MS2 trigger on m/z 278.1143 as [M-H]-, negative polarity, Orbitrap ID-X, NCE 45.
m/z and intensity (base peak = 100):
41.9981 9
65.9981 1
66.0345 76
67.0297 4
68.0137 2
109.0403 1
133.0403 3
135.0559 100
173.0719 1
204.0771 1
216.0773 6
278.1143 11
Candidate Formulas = C13H17N3O4 (-1.2 ppm), C8H18ClN7O2 (+1.9 ppm), C13H23ClFNS (-2.9 ppm), C14H18FN3S (+3.7 ppm); 6 CHNOPSFCl formulas within 5 ppm
Formula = C13H17N3O4
Precursor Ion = C13H16N3O4-
Smiles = O=C(NCC1COCCO1)c1cc(=O)[nH]c(C2CC2)n1
